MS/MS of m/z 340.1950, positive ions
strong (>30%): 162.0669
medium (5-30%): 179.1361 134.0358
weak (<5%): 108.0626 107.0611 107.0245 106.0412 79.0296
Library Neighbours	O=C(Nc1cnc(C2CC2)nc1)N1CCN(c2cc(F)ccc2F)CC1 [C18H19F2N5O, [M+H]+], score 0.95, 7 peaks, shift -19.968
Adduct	[M+H]+
Candidate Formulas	C18H27ClFN3 (-0.1 ppm), C16H23F2N5O (+1.9 ppm), C10H25N7O6 (+3.2 ppm), C11H26FN7O2S (+7.2 ppm), C15H25N5O4 (-8.6 ppm); 26 CHNOPSFCl formulas within 10 ppm
Formula	C16H23F2N5O
Fragments	179.1361 C8H17F2N2+, 162.0669 C8H8N3O+, 134.0358 C6H4N3O+
Smiles	CCC1CN(C(=O)Nc2cnc(C3CC3)nc2)CCN1CC(F)F
Instrument	Bruker timsTOF Pro 2
Collision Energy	20/40/60 eV combined
Ccs	188.4
